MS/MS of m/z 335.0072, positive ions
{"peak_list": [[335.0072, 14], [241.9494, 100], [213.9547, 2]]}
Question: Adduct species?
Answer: [M+H]+
Question: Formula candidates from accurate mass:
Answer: C15H11ClN2OS2 (-0.6 ppm), C7H12ClF4O6P (+0.9 ppm), C16H6F3O3P (-2.2 ppm), C11H12FN2O3PS2 (-3.5 ppm), C12H3FN4O7 (+4.0 ppm); 58 CHNOPSFCl formulas within 5 ppm
Question: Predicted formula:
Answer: C15H11ClN2OS2
Question: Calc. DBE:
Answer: 11
Question: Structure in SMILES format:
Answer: O=C(CSc1nc2cc(Cl)ccc2s1)Nc1ccccc1
Question: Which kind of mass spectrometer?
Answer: Orbitrap ID-X
Question: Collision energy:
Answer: NCE 15
